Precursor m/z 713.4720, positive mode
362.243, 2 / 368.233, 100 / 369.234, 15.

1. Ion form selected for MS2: [2M+Na]+
2. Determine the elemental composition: C20H31N3O2
3. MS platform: Bruker timsTOF Pro 2
4. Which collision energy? 40 eV
5. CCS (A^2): 271.4
